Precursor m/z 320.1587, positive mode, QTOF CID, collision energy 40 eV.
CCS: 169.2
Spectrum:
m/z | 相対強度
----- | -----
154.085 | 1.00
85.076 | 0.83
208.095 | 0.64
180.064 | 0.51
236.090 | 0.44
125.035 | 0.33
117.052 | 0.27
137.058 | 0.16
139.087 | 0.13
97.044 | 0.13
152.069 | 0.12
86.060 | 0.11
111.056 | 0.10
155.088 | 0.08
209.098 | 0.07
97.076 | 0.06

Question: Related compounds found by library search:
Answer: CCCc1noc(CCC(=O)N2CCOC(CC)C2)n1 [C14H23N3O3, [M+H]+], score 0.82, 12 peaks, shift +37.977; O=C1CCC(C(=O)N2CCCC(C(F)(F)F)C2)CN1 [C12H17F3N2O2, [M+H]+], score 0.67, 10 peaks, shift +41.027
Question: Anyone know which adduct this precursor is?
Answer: [M+H]+
Question: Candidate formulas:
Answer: C14H20F3N3O2 (+2.1 ppm), C12H25F3NO3P (-3.1 ppm), C13H25ClF3NO2 (-3.7 ppm), C9H18F5N7 (-9.3 ppm), C13H26N3O2PS (+9.7 ppm); 32 CHNOPSFCl formulas within 10 ppm
Question: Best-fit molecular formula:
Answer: C14H20F3N3O2
Question: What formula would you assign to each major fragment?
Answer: 208.095 C9H13F3NO+; 154.085 C6H11F3N+; 85.076 C4H9N2+
Question: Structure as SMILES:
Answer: CCCc1noc(CCC(=O)N2CCCC(C(F)(F)F)C2)n1
